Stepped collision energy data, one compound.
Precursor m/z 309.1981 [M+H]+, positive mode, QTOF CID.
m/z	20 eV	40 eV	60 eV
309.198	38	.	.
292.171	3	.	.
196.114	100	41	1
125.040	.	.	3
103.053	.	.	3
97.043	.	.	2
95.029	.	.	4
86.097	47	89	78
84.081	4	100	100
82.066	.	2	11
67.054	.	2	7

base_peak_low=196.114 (C11H15FNO+); base_peak_high=84.081 (C5H10N+)
- MS2 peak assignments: 196.114 C11H15FNO+, 86.097 C5H12N+, 84.081 C5H10N+, 82.066 C5H8N+
- So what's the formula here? C17H25FN2O2
- Proposed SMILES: CC(C)CC(N)C(=O)N1CCC(Oc2ccc(F)cc2)CC1
- Assigned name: (2S)-2-amino-1-[4-(4-fluorophenoxy)piperidin-1-yl]-4-methylpentan-1-one
